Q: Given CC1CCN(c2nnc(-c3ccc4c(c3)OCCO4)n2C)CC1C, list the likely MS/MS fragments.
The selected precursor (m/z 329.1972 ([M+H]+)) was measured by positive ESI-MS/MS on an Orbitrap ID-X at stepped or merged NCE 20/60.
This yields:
- +++ [over 30%]: 329.197 [C18H25N4O2+]
- ++ [5 to 30%]: 245.103 [C12H13N4O2+] 273.171 [C15H21N4O+]
- + [up to 5%]: 55.054 [C4H7+] 149.059 153.138 161.047 176.070 189.077 [C9H9N4O+] 231.088 [C11H11N4O2+] 233.103 [C11H13N4O2+] 245.140 [C13H17N4O+]
